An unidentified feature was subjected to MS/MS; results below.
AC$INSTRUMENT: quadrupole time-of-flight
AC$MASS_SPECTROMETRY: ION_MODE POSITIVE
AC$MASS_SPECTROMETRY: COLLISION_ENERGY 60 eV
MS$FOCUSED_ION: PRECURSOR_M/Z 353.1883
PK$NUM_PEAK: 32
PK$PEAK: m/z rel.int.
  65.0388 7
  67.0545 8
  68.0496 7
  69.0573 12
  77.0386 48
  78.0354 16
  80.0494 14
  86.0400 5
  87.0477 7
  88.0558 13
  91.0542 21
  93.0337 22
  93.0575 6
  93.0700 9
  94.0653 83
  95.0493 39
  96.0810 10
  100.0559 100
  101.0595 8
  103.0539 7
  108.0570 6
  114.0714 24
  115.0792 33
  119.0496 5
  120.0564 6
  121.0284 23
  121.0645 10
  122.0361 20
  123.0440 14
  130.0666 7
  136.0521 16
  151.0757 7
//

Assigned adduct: [M+H]+. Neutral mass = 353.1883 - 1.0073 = 352.1810 Da.
Tolerance 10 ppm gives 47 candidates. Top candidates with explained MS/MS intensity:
C18H25FN2O4 +3.4 ppm, 100%
C16H22F2N6O -3.7 ppm, 100%
C18H26ClFN4 -5.6 ppm, 99%
Fragment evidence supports C18H25FN2O4 and C16H22F2N6O equally; accepted formula C18H25FN2O4 at +3.4 ppm with RDBE 7.
Top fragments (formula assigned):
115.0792 C6H10FN+, loss of C12H16NO4
100.0559 C5H7FN+, loss of C13H19NO4
95.0493 C6H7O+, loss of C12H19FN2O3
94.0653 C6H8N+, loss of C12H18FNO4
77.0386 C6H5+, loss of C12H21FN2O4; phenyl
Suggested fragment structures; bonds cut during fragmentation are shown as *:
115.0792 *CCN1CC(F)CC1*
100.0559 *CN1CC(F)CC1*
77.0386 *c1ccccc1*
Identified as COc1ccccc1OCCN1CC(F)CC1C(=O)N1CCOCC1 (molecular formula C18H25FN2O4).
